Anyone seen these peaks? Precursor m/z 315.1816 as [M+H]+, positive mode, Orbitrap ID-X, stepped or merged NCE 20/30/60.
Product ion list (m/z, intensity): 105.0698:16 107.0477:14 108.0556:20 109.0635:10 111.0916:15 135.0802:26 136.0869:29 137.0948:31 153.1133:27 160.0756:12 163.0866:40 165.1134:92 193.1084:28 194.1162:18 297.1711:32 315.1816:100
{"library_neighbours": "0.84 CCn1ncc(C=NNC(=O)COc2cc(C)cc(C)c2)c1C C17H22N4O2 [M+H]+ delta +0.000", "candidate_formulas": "C17H22N4O2 (+0.2 ppm), C8H24FN8O2P (-0.2 ppm), C9H24ClFN8O (-0.8 ppm), C13H27FO7 (+0.8 ppm), C11H28Cl2N6 (-2.9 ppm); 14 CHNOPSFCl formulas within 5 ppm", "formula": "C17H22N4O2", "smiles": "CCn1cc(C=NNC(=O)COc2cccc(C)c2C)c(C)n1"}
